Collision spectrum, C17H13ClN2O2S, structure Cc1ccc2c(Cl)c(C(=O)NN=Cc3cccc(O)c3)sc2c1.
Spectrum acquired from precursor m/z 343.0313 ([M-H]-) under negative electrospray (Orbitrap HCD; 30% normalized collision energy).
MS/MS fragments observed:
strong (>30%): 180.988 [C9H6ClS-] 161.035 [C8H5N2O2-] 118.029 [C7H4NO-]
medium (5-30%): 133.029 41.998 [CNO-]
weak (<5%): 343.031 [C17H12ClN2O2S-]
